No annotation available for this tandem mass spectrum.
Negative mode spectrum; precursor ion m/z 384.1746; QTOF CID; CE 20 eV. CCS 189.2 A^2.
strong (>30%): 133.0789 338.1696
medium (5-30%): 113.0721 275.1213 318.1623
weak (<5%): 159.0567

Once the [M+HCOO]- adduct is accounted for, M = 384.1746 - 44.9982 = 339.1764 Da.
Formula: C17H23F2N3O2, +1.7 ppm, RDBE 7 (one of 32 candidates at 10 ppm).
Going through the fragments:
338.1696 C17H22F2N3O2-, loss of formic acid from the adduct (CH2O2)
318.1623 C17H21FN3O2-, loss of CH3FO2
133.0789 C5H10FN2O-, loss of C13H14FNO3
113.0721 C5H9N2O-, loss of C13H15F2NO3
Rough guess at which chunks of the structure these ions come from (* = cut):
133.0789 *NC(C)C(=O)NCCF
113.0721 *CCNC(=O)C(C)N*
Best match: C(C)(NC(=O)NCC1(c2ccc(F)cc2)CCC1)C(=O)NCCF [C17H23F2N3O2]
